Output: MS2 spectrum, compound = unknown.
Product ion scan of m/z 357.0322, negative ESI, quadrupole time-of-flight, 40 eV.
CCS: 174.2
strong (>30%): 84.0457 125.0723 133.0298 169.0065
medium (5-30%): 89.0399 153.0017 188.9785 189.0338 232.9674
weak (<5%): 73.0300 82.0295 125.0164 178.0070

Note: [M-H]- assumed; M = 357.0322 + 1.0073 = 358.0395 Da.
How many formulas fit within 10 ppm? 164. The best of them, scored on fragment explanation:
C9H12F2N4O7S 0.0 ppm, 100%
C12H9ClF2N6O3 +0.6 ppm, 100%
C11H9F2N6O4P +1.1 ppm, 100%
C14H15ClN2O5S +1.3 ppm, 100%
Fragment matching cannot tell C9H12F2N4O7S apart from C14H15ClN2O5S; the correct formula is C14H15ClN2O5S (+1.3 ppm, RDBE 8).
Which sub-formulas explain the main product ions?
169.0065 C8H6ClO2-, loss of C6H8N2O3S
153.0017 C7H5O2S-, loss of C7H9ClN2O3
133.0298 C8H5O2-, loss of C6H9ClN2O3S
125.0723 C6H9N2O-, loss of C8H5ClO4S
84.0457 C4H6NO-, loss of C10H8ClNO4S
Here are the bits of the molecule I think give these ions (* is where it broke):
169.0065 *c1cc(Cl)cc(C(=O)O)c1C
133.0298 *c1cc(*)c(C)c(C(=O)O)c1
125.0723 *Nc1c(C)noc1CC
84.0457 *c1onc(C)c1*
Assigned: 5-chloro-3-[(5-ethyl-3-methyl-1,2-oxazol-4-yl)sulfamoyl]-2-methylbenzoic acid / C14H15ClN2O5S / CCc1onc(C)c1NS(=O)(=O)c1cc(Cl)cc(C(=O)O)c1C
